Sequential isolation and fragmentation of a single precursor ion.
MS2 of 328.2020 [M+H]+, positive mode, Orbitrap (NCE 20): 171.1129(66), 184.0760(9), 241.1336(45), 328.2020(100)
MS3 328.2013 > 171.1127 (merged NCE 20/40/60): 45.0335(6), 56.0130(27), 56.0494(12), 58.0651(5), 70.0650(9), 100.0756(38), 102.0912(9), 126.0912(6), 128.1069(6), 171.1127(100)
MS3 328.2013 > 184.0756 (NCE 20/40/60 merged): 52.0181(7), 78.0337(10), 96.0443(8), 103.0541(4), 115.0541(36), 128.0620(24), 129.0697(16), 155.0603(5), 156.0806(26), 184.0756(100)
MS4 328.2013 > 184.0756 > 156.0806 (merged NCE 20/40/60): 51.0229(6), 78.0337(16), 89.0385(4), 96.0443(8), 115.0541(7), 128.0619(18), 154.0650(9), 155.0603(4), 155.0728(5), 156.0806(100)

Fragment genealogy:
C19H26N3O2+ -(C11H11N)-> C8H15N2O2+
C19H26N3O2+ -(C7H16N2O)-> C12H10NO+ -(CO)-> C11H10N+
Which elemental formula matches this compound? C19H25N3O2. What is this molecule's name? 1-METHYL-N-[3-(MORPHOLIN-4-YL)PROPYL]-4-PHENYL-1H-PYRROLE-2-CARBOXAMIDE. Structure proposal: Cn1cc(-c2ccccc2)cc1C(=O)NCCCN1CCOCC1.
